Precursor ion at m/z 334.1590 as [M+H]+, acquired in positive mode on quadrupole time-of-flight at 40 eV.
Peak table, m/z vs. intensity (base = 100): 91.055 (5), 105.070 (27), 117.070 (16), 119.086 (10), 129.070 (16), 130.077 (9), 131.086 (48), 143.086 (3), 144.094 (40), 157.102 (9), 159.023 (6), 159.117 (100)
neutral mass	333.1511
fragments	159.117 C12H15+, 144.094 C11H12+, 131.086 C10H11+, 117.070 C9H9+, 105.070 C8H9+
formula	C17H23N3O2S
rdbe	8
groups	sulfonamide; benzene ring; imidazole
smiles	c1c(S(=O)(=O)N2Cc3cccc(C)c3CC2(C)C)nc(C)n1C
